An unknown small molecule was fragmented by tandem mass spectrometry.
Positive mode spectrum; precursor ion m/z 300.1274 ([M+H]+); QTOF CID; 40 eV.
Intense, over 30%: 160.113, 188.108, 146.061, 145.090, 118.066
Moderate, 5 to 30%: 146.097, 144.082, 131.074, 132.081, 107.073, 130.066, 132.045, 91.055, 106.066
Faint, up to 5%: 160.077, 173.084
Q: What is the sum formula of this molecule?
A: C14H21NO4S
Q: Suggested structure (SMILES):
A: CS(=O)(=O)Cc1ccccc1NCC(C)CC(=O)OC
